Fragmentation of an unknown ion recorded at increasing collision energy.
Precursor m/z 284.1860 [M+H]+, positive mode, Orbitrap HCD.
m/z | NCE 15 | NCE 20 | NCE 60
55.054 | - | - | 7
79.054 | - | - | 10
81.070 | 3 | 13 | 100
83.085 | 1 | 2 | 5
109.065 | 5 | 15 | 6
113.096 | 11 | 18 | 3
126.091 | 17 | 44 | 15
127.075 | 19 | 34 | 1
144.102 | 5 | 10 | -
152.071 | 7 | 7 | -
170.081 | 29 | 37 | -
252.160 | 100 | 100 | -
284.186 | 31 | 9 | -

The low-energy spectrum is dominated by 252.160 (C14H22NO3+), the high-energy spectrum by 81.070 (C6H9+).
Fragments: 252.160 C14H22NO3+; 170.081 C8H12NO3+; 144.102 C7H14NO2+; 127.075 C7H11O2+; 126.091 C7H12NO+; 113.096 C7H13O+; 109.065 C7H9O+; 81.070 C6H9+
Formula: C15H25NO4
Smiles: COC1(C(=O)NC2CCC(C(=O)O)CC2)CCCCC1
